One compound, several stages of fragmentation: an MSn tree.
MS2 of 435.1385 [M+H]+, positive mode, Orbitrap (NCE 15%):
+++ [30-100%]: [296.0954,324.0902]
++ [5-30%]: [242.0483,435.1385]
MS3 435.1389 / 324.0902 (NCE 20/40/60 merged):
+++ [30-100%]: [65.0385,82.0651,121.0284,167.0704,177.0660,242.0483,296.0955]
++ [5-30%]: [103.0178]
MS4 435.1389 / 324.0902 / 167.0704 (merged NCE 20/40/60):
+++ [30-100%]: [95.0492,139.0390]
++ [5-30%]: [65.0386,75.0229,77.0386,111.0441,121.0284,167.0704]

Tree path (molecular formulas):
C21H24FN2O5S+, minus C6H6FN gives C15H18NO5S+
From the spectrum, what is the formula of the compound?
C21H23FN2O5S
Putative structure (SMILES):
CCOC(=O)c1cccc(S(=O)(=O)N2CCC(C(=O)Nc3ccc(F)cc3)CC2)c1
